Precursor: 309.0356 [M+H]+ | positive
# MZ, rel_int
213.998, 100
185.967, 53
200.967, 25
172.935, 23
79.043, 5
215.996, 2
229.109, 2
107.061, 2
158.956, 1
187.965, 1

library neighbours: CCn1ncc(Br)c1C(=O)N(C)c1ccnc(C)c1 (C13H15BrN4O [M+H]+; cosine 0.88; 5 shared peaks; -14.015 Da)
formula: C12H13BrN4O
smiles: CCn1cc(Br)c(C(=O)N(C)c2cccnc2)n1
instrument: Bruker timsTOF Pro 2
collision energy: 40 eV
ccs: 165.0
